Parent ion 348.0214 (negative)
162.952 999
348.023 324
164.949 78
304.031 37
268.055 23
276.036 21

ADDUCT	[M-H]-
CANDIDATE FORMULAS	C14H12N3O4PS (+0.2 ppm), C14H14Cl2FNO4 (+0.8 ppm), C13H9ClFN7S (-7.4 ppm); 120 CHNOPSFCl formulas within 10 ppm
FORMULA	C14H14Cl2FNO4
FRAGMENTS	304.031 C13H13Cl2FNO2-, 162.952 C6H2Cl2F-
SMILES	O=C(O)CN(C(=O)c1cc(F)c(Cl)cc1Cl)C1CCOCC1
NAME	2-[1-(2,4-dichloro-5-fluorophenyl)-N-(oxan-4-yl)formamido]acetic acid
INSTRUMENT	Bruker timsTOF Pro 2
COLLISION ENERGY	20 eV
CCS	175.4
